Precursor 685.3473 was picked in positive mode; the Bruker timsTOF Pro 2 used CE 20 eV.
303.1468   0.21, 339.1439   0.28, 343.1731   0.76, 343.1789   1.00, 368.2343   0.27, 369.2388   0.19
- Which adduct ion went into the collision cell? [2M+H]+
- Empirical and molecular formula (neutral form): C18H22N4O3
- What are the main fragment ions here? 303.1468 C15H19N4O3+
- Substructures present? amide; pyrrolidine; furan; pyrimidine
- Annotated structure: Cc1occc1C(=O)N1CCC(c2cc(O)nc(N3CCCC3)n2)C1
